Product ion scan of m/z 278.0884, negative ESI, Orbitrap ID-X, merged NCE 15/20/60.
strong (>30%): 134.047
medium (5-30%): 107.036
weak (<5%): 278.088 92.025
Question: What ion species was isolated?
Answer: [M-H]-
Question: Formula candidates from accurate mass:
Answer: C8H17ClF3N3O2 (-1.7 ppm), C11H21NO3S2 (-2.2 ppm), C11H13N5O4 (-3.9 ppm); 12 CHNOPSFCl formulas within 5 ppm
Question: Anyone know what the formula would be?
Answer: C11H13N5O4
Question: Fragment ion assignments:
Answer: 134.047 C5H4N5-
Question: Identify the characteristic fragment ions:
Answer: 134.047 = deprotonated adenine
Question: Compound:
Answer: decoyinine
Question: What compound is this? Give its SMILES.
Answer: C=C1OC(CO)(n2cnc3c(N)ncnc32)C(O)C1O
Question: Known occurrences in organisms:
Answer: Streptomyces angustmyceticus
